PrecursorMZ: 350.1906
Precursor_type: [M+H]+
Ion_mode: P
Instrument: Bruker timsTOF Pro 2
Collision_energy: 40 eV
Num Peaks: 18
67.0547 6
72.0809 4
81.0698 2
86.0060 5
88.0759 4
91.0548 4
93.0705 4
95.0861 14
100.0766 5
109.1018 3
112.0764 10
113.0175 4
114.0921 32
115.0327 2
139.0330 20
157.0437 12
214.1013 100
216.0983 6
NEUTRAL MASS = 349.1824
PRECURSOR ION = C18H28N3O2S+
FORMULA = C18H27N3O2S
SMILES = CN1CCOC(CN(C(=O)CC(C2CC2)C2CC2)c2nccs2)C1
